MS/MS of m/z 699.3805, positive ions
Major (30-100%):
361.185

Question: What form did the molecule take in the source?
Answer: [2M+Na]+
Question: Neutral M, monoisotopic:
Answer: 338.1954
Question: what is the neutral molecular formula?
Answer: C16H26N4O4
Question: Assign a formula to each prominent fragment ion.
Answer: 361.185 C16H26N4NaO4+
Question: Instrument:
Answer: Bruker timsTOF Pro 2
Question: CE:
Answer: 20 eV
Question: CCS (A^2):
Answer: 276.6
